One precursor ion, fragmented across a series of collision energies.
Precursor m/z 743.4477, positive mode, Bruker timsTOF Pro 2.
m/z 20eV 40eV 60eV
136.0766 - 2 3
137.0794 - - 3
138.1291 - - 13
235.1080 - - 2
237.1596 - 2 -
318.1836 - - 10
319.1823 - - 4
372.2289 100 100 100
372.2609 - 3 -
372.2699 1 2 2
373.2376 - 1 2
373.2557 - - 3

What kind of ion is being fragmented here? [2M+H]+
Which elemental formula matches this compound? C21H29N3O3
Proposed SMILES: COc1ccccc1N1CC(C(=O)NC2CCN(CC3CC3)CC2)CC1=O
Record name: N-[1-(cyclopropylmethyl)piperidin-4-yl]-1-(2-methoxyphenyl)-5-oxopyrrolidine-3-carboxamide
